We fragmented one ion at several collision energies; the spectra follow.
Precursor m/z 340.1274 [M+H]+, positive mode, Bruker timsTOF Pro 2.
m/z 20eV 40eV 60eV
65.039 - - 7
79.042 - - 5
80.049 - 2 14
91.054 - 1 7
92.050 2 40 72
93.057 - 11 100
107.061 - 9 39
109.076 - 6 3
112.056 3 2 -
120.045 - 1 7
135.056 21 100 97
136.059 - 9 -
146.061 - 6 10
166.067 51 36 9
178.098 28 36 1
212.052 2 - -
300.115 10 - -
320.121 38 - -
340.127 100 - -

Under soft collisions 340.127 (C16H17F3N3O2+) leads; under hard collisions 93.057 (C6H7N+) leads.
Which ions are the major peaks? 320.121 C16H16F2N3O2+; 300.115 C16H15FN3O2+; 146.061 C9H8NO+; 107.061 C6H7N2+; 93.057 C6H7N+; 92.050 C6H6N+; 80.049 C5H6N+
Top-ranked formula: C16H16F3N3O2
Proposed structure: O=C(NCCOc1ccccc1C(F)(F)F)NCc1cccnc1
